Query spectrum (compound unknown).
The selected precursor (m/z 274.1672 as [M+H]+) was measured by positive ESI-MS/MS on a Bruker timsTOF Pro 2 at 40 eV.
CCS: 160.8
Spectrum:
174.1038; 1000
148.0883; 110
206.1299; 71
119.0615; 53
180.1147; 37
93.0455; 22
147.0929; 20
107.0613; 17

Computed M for [M+H]+: 274.1672 - 1.0073 = 273.1599
Note: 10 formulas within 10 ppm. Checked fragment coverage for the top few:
C11H20FN5O2 -0.7 ppm, 6%
C12H24N3O2P -2.5 ppm, 6%
C14H19N5O +3.5 ppm, 100%
The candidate C14H19N5O wins on explained fragment intensity; error +3.5 ppm, RDBE 8.
Can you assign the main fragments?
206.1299 C11H16N3O+, loss of C3H4N2
180.1147 C9H14N3O+, loss of C5H6N2
174.1038 C10H12N3+, loss of C4H8N2O
148.0883 C8H10N3+, loss of C6H10N2O
119.0615 C7H7N2+, loss of C7H13N3O
Each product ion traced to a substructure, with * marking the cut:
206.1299 *C1CC(OC)CN1c1nc(C)cc(C)n1
180.1147 *C(CN(*)c1nc(C)cc(C)n1)OC
174.1038 *C1CC(*)N(c2nc(C)cc(C)n2)C1
Output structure COC1CC(c2ncc[nH]2)N(c2nc(C)cc(C)n2)C1, formula C14H19N5O.
